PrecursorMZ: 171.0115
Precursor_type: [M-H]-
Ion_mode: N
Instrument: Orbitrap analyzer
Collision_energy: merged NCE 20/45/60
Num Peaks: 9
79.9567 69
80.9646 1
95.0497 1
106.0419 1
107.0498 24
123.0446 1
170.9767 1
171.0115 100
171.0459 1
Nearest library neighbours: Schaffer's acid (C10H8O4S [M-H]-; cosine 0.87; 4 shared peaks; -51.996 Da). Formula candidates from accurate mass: C5H10F2S2 (-2.5 ppm), C4H6F2O5 (+2.6 ppm), C7H8O3S (-3.7 ppm). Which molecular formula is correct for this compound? C7H8O3S. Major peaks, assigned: 79.9567 O3S-. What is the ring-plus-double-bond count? 4. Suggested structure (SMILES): Cc1ccc(S(=O)(=O)O)cc1. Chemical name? P-toluenesulfonic acid.
